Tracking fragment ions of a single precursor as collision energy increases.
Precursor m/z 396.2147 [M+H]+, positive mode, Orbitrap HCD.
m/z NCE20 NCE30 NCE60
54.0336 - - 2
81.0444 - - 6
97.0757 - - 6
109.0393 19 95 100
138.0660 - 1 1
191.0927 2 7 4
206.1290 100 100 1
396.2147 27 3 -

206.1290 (C11H16N3O+) rules the low-energy spectrum, and 109.0393 (C5H5N2O+) rules the high-energy one.
fragments: 206.1290 C11H16N3O+; 109.0393 C5H5N2O+
formula: C20H25N7O2
smiles: Cc1cc(C)n(-c2cc(OCC3CCN(C(=O)c4cncn4C)CC3)ncn2)n1
